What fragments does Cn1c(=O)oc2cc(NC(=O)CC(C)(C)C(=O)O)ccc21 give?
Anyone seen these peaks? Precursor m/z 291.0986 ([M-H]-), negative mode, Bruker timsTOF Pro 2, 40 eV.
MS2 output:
148.0280 (999, C7H4N2O2-), 175.0150 (280, C8H3N2O3-), 163.0514 (84, C8H7N2O2-), 120.0327 (32, C6H4N2O-), 127.0398 (22, C6H7O3-)
